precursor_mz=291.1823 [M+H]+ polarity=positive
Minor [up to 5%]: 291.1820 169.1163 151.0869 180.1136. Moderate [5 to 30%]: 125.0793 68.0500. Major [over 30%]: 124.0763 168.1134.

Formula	C15H22N4O2
Smiles	Cc1noc(CC)c1CNc1nnc(CC2CCCC2)o1
Name	5-(cyclopentylmethyl)-N-[(5-ethyl-3-methyl-1,2-oxazol-4-yl)methyl]-1,3,4-oxadiazol-2-amine
Instrument	Bruker timsTOF Pro 2
Collision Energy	20 eV
Ccs	175.7
